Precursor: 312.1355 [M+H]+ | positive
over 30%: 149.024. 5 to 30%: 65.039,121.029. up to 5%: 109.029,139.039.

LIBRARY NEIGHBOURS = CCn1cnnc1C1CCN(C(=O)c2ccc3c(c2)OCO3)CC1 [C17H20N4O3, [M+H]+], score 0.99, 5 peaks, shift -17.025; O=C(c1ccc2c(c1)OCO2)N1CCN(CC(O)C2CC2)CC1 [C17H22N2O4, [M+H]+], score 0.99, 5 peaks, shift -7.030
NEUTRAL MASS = 311.1270
FORMULA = C17H17N3O3
FRAGMENTS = 149.024 C8H5O3+; 121.029 C7H5O2+; 65.039 C5H5+
RDBE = 11
SMILES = N1(C(=O)c2ccc3c(c2)OCO3)CCC(Nc2cccnc2)C1
INSTRUMENT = Orbitrap ID-X
COLLISION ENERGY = NCE 60%
